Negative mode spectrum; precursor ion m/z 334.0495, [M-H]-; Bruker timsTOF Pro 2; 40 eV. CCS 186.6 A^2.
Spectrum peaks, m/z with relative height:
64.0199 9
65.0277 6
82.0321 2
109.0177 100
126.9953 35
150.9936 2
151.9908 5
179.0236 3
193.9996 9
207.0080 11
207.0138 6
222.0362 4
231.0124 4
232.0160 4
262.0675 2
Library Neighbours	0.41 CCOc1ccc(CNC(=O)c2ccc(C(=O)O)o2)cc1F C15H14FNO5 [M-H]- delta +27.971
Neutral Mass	335.0561
Formula	C16H14ClNO5
Smiles	O=C(O)c1ccc(C(=O)NC2CCCOc3cc(Cl)ccc32)o1
Name	5-[(8-chloro-2,3,4,5-tetrahydro-1-benzoxepin-5-yl)carbamoyl]furan-2-carboxylic acid
